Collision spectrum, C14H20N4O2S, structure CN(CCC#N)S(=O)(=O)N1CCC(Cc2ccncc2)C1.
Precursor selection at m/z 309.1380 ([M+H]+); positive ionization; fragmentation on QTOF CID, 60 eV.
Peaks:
| m/z | rel. int. | ion |
|---|---|---|
| 93.058 | 97 | C6H7N+ |
| 106.066 | 100 | C7H8N+ |
| 107.065 | 21 | C3H11N2S+ |
| 118.066 | 35 | C8H8N+ |
| 120.082 | 80 | C8H10N+ |
| 132.082 | 54 | C9H10N+ |
| 133.079 | 32 |  |
| 161.109 | 34 | C10H13N2+ |
Collision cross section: 162.2
